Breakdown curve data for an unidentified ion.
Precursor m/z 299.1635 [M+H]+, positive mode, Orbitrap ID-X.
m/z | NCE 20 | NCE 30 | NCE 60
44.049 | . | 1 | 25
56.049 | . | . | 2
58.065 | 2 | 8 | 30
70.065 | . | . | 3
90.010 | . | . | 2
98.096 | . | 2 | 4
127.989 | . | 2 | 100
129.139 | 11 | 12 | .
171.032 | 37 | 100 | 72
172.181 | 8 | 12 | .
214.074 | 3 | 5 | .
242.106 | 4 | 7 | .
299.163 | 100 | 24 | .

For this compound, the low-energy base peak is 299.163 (C14H24ClN4O+) and the high-energy base peak is 127.989 (C5H3ClNO+).
- What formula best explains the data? C14H23ClN4O
- Proposed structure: CN1CCN(CCNC(=O)c2cc(Cl)c[nH]2)CC1(C)C
